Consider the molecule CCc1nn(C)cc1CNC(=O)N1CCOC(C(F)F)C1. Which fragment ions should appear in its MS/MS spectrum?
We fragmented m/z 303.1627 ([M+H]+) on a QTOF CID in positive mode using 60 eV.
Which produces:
74.0045:12, 83.0612:15 [C4H7N2+], 95.0611:51, 108.0688:18, 109.0766:33, 111.0923:25 [C6H11N2+], 123.0922:100 [C7H11N2+], 166.0980:27 [C8H12N3O+]
